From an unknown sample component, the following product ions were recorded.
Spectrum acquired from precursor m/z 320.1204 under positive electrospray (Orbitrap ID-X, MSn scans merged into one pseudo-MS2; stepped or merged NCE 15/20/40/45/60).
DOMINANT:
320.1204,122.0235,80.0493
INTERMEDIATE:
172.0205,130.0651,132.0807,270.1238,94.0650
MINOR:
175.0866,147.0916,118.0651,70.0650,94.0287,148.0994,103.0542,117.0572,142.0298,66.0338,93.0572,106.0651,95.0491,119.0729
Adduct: [M+H]+
Formula: C16H15F2N3O2
Smiles: O=C(c1ccc(OC(F)F)nc1)N1CCCC1c1ccncc1
